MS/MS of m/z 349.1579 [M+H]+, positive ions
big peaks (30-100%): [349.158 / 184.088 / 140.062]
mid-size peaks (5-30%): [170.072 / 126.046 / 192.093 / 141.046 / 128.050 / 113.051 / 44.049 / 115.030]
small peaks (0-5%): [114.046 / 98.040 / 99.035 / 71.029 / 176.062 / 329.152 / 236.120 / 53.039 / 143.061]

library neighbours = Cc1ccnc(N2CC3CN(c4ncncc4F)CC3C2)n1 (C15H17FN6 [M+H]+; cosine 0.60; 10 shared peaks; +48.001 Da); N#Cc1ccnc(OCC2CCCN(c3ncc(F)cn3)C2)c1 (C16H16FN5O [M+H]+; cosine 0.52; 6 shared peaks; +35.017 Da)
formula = C16H18F2N6O
precursor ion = C16H19F2N6O+
fragments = 184.088 C8H11FN3O+; 170.072 C7H9FN3O+; 140.062 C6H7FN3+
rdbe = 10
smiles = CCc1nc(N2CC3CN(c4ncc(F)cn4)CC3C2)[nH]c(=O)c1F
instrument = Orbitrap ID-X, MSn scans merged into one pseudo-MS2
collision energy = NCE 20/40/45/60 merged
